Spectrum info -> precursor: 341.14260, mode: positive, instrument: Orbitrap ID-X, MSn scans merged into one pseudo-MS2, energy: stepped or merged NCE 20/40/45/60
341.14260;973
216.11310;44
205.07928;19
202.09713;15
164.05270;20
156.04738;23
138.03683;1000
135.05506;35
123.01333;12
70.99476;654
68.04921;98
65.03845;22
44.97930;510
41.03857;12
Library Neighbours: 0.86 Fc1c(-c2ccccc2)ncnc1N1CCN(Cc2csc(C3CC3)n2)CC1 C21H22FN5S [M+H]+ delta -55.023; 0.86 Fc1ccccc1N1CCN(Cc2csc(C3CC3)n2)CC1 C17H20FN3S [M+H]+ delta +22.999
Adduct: [M+H]+
Neutral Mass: 340.1358
Formula: C18H20N4OS
Fragments: 216.11310 C12H14N3O+, 138.03683 C7H8NS+, 135.05506 C7H7N2O+, 68.04921 C4H6N+
Smiles: c1ccc2oc(N3CCN(Cc4csc(C5CC5)n4)CC3)nc2c1
